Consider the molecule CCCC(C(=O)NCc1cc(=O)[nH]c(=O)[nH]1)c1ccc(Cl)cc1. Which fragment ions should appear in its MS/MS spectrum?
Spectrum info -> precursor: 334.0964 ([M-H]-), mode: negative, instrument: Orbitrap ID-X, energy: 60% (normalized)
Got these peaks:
over 30%	97.0403 [C4H5N2O-] 41.9981 [CNO-] 140.0459 [C5H6N3O2-]
5 to 30%	111.0195 [C4H3N2O2-] 123.0194 [C5H3N2O2-] 151.0268 61.9879
